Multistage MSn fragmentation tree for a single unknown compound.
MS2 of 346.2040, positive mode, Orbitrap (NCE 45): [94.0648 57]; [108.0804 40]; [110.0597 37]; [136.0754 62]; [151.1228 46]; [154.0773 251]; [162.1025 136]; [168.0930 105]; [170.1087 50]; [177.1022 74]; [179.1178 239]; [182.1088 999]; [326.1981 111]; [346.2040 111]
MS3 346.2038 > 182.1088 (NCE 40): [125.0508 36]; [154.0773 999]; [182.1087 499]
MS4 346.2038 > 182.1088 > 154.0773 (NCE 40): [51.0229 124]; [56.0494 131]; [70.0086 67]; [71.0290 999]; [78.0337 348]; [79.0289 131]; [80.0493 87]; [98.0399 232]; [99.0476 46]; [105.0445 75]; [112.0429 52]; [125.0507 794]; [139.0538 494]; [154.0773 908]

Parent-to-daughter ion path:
C18H25FN5O+ -(C9H12N2O)-> C9H13FN3+ -(C2H4)-> C7H9FN3+
ADDUCT	[M+H]+
FORMULA	C18H24FN5O
SMILES	CCc1ncnc(N2CCCN(Cc3ccn(C)c(=O)c3)CC2)c1F
NAME	4-{[4-(6-ethyl-5-fluoropyrimidin-4-yl)-1,4-diazepan-1-yl]methyl}-1-methyl-1,2-dihydropyridin-2-one
